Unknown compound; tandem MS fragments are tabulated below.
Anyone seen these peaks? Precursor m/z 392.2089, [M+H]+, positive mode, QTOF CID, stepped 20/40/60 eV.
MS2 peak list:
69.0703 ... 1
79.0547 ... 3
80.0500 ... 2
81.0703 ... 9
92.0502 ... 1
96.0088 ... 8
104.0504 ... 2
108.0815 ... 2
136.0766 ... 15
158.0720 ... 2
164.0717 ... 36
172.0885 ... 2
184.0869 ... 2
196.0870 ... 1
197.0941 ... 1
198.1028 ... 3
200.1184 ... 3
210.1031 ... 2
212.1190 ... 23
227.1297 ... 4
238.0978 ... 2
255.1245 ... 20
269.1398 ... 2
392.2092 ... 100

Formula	C22H25N5O2
Groups	amide; benzene ring; piperidine
Smiles	O=C(c1coc(C2CCCC2)n1)N1CCCC(c2n[nH]c(-c3ccccc3)n2)C1
